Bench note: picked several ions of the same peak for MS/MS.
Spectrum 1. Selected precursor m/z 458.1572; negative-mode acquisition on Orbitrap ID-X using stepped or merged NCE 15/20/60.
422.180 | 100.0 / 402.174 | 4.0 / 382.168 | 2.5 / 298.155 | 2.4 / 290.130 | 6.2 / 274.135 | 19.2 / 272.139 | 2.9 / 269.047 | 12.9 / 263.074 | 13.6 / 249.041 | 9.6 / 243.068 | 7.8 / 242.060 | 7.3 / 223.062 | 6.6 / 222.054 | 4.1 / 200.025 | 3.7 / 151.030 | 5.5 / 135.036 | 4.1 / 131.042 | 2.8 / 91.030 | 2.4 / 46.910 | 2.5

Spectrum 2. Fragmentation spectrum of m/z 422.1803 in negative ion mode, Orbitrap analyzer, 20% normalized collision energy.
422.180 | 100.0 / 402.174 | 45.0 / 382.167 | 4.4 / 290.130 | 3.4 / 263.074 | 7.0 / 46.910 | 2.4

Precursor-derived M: 423.1878 from 458.1572 as [M+Cl]-, 423.1876 from 422.1803 as [M-H]-.
Q: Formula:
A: C20H24F3N5O2
Q: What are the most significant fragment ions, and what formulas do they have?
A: from the [M+Cl]- precursor, 422.180 C20H23F3N5O2-; 402.174 C20H22F2N5O2-; 135.036 C7H4FN2-
Q: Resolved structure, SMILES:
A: CC1CCCCN1CC(=O)Nc1ccc(F)c(NC(=O)c2cnn(C)c2C(F)F)c1
